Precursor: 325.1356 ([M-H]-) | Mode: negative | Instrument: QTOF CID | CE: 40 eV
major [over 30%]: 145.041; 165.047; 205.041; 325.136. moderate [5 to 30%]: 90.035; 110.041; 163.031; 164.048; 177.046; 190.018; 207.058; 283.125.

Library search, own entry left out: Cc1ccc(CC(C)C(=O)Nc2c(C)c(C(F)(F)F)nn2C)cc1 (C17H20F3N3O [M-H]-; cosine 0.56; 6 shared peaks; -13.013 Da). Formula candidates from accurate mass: C19H19FN2O2 (-0.6 ppm), C11H23FN4O4S (+1.4 ppm), C16H20F2N2O3 (-4.1 ppm), C14H22N4O3S (+5.0 ppm); 42 CHNOPSFCl formulas within 10 ppm. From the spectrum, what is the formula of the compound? C19H19FN2O2. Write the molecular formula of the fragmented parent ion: C19H18FN2O2-. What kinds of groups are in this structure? amide; benzene ring; aryl fluoride. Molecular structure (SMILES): CC(=O)Nc1ccc(F)c(C(=O)N2CC(Cc3ccccc3)C2)c1.
